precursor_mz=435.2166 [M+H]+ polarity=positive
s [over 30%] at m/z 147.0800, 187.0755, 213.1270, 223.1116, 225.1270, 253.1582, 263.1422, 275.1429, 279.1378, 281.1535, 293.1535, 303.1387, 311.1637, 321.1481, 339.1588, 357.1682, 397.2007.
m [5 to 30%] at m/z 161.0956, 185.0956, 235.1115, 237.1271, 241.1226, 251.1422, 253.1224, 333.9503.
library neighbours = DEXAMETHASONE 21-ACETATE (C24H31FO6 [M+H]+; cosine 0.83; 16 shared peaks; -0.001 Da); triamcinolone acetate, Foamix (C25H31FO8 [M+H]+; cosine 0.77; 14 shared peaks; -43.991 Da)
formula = C24H31FO6
class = Steroids and steroid derivatives / Hydroxysteroids
groups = ketone, alcohol, steroid-type tetracycle
smiles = CC1(C)OC2CC3C4CCC5=CC(=O)C=CC5(C)C4(F)C(O)CC3(C)C2(C(=O)CO)O1
name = Triamcinolone acetonide
instrument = Orbitrap ID-X
collision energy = NCE 20%
